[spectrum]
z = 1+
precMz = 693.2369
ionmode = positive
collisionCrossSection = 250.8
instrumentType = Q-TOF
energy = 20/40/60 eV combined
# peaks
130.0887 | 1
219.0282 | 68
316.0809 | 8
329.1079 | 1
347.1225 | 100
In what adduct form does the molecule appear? [2M+H]+. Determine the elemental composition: C18H19FN2O2S. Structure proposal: Cc1sc(C(=O)NC2CCC(=O)N(C)C2)cc1-c1ccc(F)cc1.
